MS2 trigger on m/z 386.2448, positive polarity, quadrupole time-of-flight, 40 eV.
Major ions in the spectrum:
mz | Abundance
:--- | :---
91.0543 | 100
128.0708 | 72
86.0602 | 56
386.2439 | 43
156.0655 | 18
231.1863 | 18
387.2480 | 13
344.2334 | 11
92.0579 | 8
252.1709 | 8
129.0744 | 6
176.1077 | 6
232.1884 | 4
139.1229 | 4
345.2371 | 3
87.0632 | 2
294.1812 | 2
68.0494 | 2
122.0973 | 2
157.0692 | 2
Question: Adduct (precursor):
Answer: [M+H]+
Question: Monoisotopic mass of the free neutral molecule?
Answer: 385.2365
Question: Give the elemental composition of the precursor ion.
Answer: C22H32N3O3+
Question: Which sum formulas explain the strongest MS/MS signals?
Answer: 231.1863 C15H23N2+; 156.0655 C7H10NO3+; 128.0708 C6H10NO2+; 91.0543 C7H7+; 86.0602 C4H8NO+
Question: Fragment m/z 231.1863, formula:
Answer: C15H23N2+
Question: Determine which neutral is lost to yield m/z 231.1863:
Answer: C7H9NO3
Question: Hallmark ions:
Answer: 91.0543 = benzyl/tropylium
Question: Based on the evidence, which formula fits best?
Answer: C22H31N3O3
Question: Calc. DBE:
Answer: 9
Question: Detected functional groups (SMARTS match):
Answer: amide; alcohol; tertiary amine; benzene ring; piperidine; pyrrolidine
Question: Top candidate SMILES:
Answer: CC(=O)N1CC(O)CC1C(=O)N1CCC2(CCN(Cc3ccccc3)CC2)C1
